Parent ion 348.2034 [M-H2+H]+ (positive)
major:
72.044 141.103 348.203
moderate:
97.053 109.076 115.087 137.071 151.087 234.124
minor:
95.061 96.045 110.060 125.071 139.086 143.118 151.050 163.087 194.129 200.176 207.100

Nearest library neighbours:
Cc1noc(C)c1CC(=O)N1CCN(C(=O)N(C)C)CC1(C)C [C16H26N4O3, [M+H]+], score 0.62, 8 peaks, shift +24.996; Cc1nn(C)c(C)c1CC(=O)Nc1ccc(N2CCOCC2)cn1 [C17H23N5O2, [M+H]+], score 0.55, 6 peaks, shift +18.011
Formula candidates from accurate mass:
C17H27N5O3 (+1.1 ppm), C15H29F2N5S (+1.7 ppm), C17H35NO2S2 (+2.4 ppm), C11H28N9O2P (+4.1 ppm); 18 CHNOPSFCl formulas within 10 ppm
Candidate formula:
C17H27N5O3
Substructures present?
methoxy, tertiary amine, urea, pyridine, piperazine, morpholine
Connectivity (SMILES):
COc1cccc(NC(=O)N2CCOC(CN3CCN(C)CC3)C2)n1
Which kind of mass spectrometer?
Bruker timsTOF Pro 2
Collision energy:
stepped 20/40/60 eV
CCS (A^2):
182.5
